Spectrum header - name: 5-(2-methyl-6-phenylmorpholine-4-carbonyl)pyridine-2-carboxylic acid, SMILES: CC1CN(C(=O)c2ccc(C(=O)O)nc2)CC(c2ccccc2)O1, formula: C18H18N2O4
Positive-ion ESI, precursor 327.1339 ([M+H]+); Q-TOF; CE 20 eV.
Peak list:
281.129:999 327.135:917 309.124:487 204.103:192 299.140:152 121.066:71 212.071:35 182.061:24
CCS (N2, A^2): 179.9
